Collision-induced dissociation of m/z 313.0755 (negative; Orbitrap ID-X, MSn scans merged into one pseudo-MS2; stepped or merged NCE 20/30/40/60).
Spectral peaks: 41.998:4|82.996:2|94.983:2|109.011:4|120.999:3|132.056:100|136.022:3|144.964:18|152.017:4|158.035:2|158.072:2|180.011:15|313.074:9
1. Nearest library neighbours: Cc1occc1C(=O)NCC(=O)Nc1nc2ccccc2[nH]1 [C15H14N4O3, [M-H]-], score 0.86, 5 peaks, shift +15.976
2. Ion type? [M-H]-
3. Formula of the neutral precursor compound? C15H14N4O2S
4. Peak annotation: 180.011 C8H6NO2S-; 152.017 C7H6NOS-; 136.022 C7H6NS-; 132.056 C7H6N3-; 41.998 CNO-
5. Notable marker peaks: 41.998 = cyanate
6. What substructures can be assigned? amide, benzene ring, thiophene, imidazole
7. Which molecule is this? N-(1H-1,3-BENZODIAZOL-2-YL)-2-[(THIOPHEN-3-YL)FORMAMIDO]PROPANAMIDE
8. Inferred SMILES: CC(NC(=O)c1ccsc1)C(=O)Nc1nc2ccccc2[nH]1
